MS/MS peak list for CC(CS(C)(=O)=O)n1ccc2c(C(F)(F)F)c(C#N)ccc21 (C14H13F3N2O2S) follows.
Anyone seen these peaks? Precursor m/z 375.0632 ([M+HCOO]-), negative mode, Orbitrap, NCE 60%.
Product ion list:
LARGE (30-100%): [209.0324 [C10H4F3N2-], 44.9978]
MEDIUM (5-30%): [189.0264 [C10H3F2N2-], 169.0204 [C10H2FN2-]]
